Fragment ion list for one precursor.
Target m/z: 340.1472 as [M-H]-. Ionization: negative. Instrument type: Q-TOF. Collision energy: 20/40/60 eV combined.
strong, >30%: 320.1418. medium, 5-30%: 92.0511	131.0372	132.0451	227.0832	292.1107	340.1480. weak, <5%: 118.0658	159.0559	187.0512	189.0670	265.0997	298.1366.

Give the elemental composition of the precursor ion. C19H19FN3O2-
Calculated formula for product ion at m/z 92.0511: C6H6N-
Deduce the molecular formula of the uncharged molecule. C19H20FN3O2
Double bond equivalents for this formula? 11
Assigned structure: CC(=O)Nc1cc(C(=O)N2CCC(Nc3ccccc3)C2)ccc1F
